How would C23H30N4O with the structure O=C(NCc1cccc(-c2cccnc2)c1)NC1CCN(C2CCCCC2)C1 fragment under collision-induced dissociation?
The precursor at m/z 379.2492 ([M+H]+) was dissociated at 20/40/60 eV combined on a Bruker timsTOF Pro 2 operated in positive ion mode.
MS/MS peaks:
70.066|18%
83.086|3%
87.092|14%
113.071|8%
152.144|9%
167.073|5%
168.081|14%
169.170|58%
185.108|4%
195.150|11%
211.087|7%
379.250|100%
